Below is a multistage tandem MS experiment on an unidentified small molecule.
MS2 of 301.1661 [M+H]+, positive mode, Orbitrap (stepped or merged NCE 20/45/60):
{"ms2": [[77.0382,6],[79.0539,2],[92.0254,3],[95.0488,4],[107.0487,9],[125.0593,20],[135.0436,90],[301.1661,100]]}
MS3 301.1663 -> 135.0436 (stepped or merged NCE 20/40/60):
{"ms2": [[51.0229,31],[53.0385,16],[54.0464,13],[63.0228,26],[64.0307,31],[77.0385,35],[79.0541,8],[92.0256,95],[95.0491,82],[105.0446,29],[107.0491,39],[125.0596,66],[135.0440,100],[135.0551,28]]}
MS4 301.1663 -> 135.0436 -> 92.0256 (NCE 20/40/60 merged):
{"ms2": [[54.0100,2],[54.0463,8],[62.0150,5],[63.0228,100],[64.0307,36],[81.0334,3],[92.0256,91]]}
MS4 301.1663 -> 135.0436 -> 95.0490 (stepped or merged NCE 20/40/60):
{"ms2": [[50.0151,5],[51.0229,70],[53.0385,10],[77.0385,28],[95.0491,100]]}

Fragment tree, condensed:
C16H21N4O2+ -(C8H14N4)-> C8H7O2+ -(C2H3O)-> C6H4O+
C16H21N4O2+ -(C8H14N4)-> C8H7O2+ -(C2O)-> C6H7O+
Q: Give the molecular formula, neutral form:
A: C16H20N4O2
Q: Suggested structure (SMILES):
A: COc1cccc(C(=O)N2CCn3c(nnc3C(C)C)C2)c1
Q: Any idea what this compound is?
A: 7-(3-METHOXYBENZOYL)-3-(PROPAN-2-YL)-5H,6H,7H,8H-[1,2,4]TRIAZOLO[4,3-A]PYRAZINE
